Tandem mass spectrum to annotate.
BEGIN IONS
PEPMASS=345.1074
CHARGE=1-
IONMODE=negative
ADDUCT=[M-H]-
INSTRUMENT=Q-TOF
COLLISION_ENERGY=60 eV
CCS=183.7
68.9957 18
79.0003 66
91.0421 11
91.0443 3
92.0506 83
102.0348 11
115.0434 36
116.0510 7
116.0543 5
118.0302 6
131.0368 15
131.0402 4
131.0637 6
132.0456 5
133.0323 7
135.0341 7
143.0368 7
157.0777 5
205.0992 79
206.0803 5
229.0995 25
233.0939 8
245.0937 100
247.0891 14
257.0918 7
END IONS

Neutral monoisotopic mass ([M-H]-): 345.1074 + 1.0073 = 346.1147 Da
Filtering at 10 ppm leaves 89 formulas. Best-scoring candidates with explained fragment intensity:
C10H15FN8O5 -0.8 ppm, 96%
C12H18F4N2O5 -1.5 ppm, 93%
C15H17F3N2O4 +1.8 ppm, 99%
C11H16F2N8OS +3.2 ppm, 95%
C15H17F3N2O4 accounts for m/z 68.9957 as CF3-, something the runner-up C10H15FN8O5 cannot do.
Record: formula C15H17F3N2O4; mass accuracy +1.8 ppm; RDBE 7; chosen by fragment support.
Explaining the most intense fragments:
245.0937 C13H13N2O3-, loss of C2H3F3O
102.0348 C7H4N-, loss of C8H12F3NO4
92.0506 C6H6N-, loss of C9H10F3NO4
79.0003 C2HF2O-, loss of C13H15FN2O3
68.9957 CF3-, loss of C14H16N2O4
Matched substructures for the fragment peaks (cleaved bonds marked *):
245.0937 *CC(=O)Nc1ccc(C(=O)N2CCOCC2)cc1
92.0506 *Nc1ccc(*)cc1
68.9957 *C(F)(F)F
Our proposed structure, O=C(COCC(F)(F)F)Nc1ccc(C(=O)N2CCOCC2)cc1, matches the formula C15H17F3N2O4.
